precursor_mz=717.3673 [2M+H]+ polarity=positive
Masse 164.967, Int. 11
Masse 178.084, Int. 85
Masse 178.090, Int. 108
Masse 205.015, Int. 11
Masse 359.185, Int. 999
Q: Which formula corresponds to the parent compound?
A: C19H23FN4O2
Q: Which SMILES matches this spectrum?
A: CC(C)Cc1cc(C(=O)N2CCN(c3ccc(F)cn3)CC2)cc(O)n1
Q: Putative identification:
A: 4-[4-(5-fluoropyridin-2-yl)piperazine-1-carbonyl]-6-(2-methylpropyl)pyridin-2-ol
Q: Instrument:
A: Bruker timsTOF Pro 2
Q: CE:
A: 40 eV
Q: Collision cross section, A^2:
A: 270.9
